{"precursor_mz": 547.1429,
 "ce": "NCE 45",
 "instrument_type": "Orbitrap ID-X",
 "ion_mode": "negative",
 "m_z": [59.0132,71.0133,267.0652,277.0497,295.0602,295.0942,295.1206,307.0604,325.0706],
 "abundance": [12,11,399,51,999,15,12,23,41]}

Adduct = [M-H]-
Fragments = 325.0706 C18H13O6-, 295.0602 C17H11O5-, 277.0497 C17H9O4-, 267.0652 C16H11O4-
Formula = C26H28O13
Class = Phenylpropanoids and polyketides / Isoflavonoids
Groups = phenol, alcohol, glycoside, benzene ring
Name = Puerarin 6''-O-xyloside
Smiles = O=c1c(-c2ccc(O)cc2)coc2c(C3OC(COC4OCC(O)C(O)C4O)C(O)C(O)C3O)c(O)ccc12
